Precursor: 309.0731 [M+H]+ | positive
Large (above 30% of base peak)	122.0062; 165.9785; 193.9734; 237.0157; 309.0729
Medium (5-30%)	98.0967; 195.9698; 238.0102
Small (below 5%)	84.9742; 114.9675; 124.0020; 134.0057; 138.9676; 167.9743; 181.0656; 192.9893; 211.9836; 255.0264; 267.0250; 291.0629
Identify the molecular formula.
C14H16N2O2S2
Key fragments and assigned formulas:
255.0264 C10H11N2O2S2+; 237.0157 C10H9N2OS2+; 193.9734 C8H4NOS2+; 192.9893 C8H5N2S2+; 165.9785 C7H4NS2+; 98.0967 C6H12N+
Neutral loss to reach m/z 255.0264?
C4H6
What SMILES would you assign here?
CCC1CN(C(=O)c2csc(-c3ccsc3)n2)CCO1
Name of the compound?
2-ethyl-4-[2-(thiophen-3-yl)-1,3-thiazole-4-carbonyl]morpholine
Instrument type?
Bruker timsTOF Pro 2
Collision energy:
stepped 20/40/60 eV
CCS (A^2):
170.9
